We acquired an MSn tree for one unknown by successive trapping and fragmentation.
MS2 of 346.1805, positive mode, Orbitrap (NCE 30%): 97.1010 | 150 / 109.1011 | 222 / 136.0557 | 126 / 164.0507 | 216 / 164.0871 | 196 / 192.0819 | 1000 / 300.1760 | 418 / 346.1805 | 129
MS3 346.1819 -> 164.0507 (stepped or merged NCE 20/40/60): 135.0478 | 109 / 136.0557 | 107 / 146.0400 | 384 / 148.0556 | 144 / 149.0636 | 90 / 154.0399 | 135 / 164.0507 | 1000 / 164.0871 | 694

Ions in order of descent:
C20H25FNO3+ -(C11H18O2)-> C9H7FNO+
- Which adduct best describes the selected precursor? [M+H]+
- Composition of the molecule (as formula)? C20H24FNO3
- Compound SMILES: CC1CCc2cc(F)ccc2N1C(=O)C12CCC(C)(C(=O)O1)C2(C)C
